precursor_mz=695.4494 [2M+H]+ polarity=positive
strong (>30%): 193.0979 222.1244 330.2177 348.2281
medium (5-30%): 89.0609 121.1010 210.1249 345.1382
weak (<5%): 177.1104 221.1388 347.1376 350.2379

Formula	C19H29N3O3
Precursor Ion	C38H59N6O6+
Fragments	348.2281 C19H30N3O3+, 330.2177 C19H28N3O2+, 193.0979 C10H13N2O2+
Name	5-(4a-hydroxy-decahydroisoquinoline-2-carbonyl)-2-tert-butyl-6-methyl-3,4-dihydropyrimidin-4-one
Smiles	Cc1nc(C(C)(C)C)[nH]c(=O)c1C(=O)N1CCC2(O)CCCCC2C1
Instrument	Bruker timsTOF Pro 2
Collision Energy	20/40/60 eV combined
Ccs	270.6
